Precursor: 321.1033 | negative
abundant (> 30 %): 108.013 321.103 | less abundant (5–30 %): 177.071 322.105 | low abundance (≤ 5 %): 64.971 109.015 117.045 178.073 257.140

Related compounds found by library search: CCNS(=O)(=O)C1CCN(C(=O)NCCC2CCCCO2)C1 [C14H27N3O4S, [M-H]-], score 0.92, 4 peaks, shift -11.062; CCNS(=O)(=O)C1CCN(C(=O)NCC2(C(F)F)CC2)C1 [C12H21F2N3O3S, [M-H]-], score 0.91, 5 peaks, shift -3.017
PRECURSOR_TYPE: [M-H]-
Suggest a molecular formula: C14H18N4O3S
Product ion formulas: 108.013 C2H6NO2S-
From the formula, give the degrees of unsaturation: 8
Q: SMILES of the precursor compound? CCNS(=O)(=O)C1CCN(C(=O)c2cnn3ccccc23)C1
Compound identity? N-ethyl-1-{pyrazolo[1,5-a]pyridine-3-carbonyl}pyrrolidine-3-sulfonamide
MS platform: Bruker timsTOF Pro 2
CE: 20 eV
CCS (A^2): 173.1
